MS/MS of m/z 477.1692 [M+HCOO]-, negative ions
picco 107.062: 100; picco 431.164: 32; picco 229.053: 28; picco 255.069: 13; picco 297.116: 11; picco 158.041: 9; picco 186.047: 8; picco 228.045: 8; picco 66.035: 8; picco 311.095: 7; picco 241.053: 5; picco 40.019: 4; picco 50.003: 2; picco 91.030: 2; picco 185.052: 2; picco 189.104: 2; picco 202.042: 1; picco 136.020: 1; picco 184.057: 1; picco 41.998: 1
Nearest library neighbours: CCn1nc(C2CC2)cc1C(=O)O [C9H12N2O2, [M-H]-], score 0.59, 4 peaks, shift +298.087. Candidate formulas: C23H21FN6O2 (0.0 ppm), C24H25N4O2P (-1.2 ppm), C11H30ClN10O2PS (+2.3 ppm), C13H27F2N6O6P (+2.8 ppm); 94 CHNOPSFCl formulas within 5 ppm. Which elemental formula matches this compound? C23H21FN6O2. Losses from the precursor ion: CH2O2 (formic acid from the adduct) to 431.164. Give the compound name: 1-[3-(4-fluorophenyl)-[1,2]oxazolo[5,4-d]pyrimidin-4-yl]-N-(6-methylpyridin-2-yl)piperidine-3-carboxamide. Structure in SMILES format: Cc1cccc(NC(=O)C2CCCN(c3ncnc4onc(-c5ccc(F)cc5)c34)C2)n1. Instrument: Orbitrap ID-X, MSn scans merged into one pseudo-MS2. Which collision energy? NCE 15/20/40/60 merged.
